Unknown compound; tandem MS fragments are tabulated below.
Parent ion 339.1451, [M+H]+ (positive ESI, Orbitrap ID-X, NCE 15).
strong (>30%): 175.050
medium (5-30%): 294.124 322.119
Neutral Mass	338.1379
Precursor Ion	C18H19N4O3+
Fragments	322.119 C18H16N3O3+; 294.124 C17H16N3O2+; 175.050 C9H7N2O2+
Neutral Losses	H3N (ammonia) to 322.119, CH3NO (formamide (or NH3 + CO)) to 294.124
Formula	C18H18N4O3
Rdbe	12
Groups	amide; methoxy; benzene ring; pyridine; pyrazole
Smiles	COc1ccn2ncc(C(=O)NC(Cc3ccccc3)C(N)=O)c2c1
